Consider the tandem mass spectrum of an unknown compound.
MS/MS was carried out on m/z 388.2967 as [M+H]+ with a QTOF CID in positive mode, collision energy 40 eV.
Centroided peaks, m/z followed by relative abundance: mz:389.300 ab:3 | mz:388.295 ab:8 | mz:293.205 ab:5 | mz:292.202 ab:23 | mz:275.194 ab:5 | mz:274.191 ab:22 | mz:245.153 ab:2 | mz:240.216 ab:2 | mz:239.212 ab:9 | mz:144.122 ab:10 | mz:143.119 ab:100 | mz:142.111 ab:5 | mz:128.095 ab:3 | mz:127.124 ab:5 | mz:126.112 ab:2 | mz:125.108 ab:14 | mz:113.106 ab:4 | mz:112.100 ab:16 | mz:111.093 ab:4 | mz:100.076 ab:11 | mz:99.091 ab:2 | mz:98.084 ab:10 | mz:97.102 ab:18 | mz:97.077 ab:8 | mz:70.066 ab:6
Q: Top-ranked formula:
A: C23H37N3O2
Q: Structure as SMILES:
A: CCc1ccccc1NC(=O)CN1CCN(CCOC2CCCCC2C)CC1
